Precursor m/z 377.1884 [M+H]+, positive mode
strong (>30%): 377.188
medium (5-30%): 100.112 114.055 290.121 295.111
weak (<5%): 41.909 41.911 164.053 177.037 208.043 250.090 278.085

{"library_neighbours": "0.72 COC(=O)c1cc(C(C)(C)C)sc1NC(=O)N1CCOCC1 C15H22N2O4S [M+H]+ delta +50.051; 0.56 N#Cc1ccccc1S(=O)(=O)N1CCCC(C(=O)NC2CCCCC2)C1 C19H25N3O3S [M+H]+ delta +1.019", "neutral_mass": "376.1821", "candidate_formulas": "C18H30FO5P (-1.0 ppm), C20H28N2O3S (-2.5 ppm), C13H28N8OS2 (-4.3 ppm); 42 CHNOPSFCl formulas within 5 ppm", "formula": "C20H28N2O3S", "fragments": "295.111 C14H19N2O3S+; 290.121 C16H20NO2S+; 250.090 C13H16NO2S+; 114.055 C5H8NO2+; 100.112 C6H14N+", "smiles": "O=C(NC1CCCCC1)C1CCc2sc(C(=O)N3CCOCC3)cc2C1", "name": "N-CYCLOHEXYL-2-(MORPHOLINE-4-CARBONYL)-4,5,6,7-TETRAHYDRO-1-BENZOTHIOPHENE-5-CARBOXAMIDE", "instrument": "Orbitrap ID-X", "collision_energy": "NCE 20%"}
